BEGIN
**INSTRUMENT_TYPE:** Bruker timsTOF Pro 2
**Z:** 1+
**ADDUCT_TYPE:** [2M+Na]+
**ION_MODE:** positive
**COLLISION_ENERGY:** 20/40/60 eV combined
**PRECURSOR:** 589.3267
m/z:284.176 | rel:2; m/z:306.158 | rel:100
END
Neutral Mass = 283.1685
Formula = C17H21N3O
Fragments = 306.158 C17H21N3NaO+
